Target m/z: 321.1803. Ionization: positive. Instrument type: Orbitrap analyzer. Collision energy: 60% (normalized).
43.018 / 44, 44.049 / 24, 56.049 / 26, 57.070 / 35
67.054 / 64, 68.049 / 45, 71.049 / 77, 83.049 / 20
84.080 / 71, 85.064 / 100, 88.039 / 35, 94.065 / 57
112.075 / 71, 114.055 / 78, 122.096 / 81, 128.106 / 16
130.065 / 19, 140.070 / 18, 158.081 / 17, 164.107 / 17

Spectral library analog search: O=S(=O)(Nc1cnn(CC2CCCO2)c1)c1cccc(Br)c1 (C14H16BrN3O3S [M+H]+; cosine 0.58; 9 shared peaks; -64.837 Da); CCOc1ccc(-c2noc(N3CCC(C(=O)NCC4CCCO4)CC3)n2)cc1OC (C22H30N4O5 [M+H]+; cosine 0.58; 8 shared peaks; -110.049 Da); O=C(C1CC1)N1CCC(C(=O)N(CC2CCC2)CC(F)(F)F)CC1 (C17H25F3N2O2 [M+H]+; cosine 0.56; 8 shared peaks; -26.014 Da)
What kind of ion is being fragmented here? [M+H]+
Anyone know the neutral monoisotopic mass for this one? 320.1736
What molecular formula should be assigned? C17H24N2O4
Are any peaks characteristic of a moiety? 57.070 = butyl cation
Q: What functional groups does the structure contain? carboxylic acid; amide; secondary amine; benzene ring
Resolved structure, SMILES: CCc1ccccc1NC(=O)CC(NCC1CCCO1)C(=O)O
